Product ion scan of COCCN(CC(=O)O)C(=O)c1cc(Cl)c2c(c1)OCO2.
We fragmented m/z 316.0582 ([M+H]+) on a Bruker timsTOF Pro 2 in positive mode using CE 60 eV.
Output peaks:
72.984[14] | 96.984[4] = C5H2Cl+ | 99.000[100] = C5H4Cl+ | 124.980[5] = C6H2ClO+ | 154.990[65] = C7H4ClO2+ | 182.986[33] = C8H4ClO3+
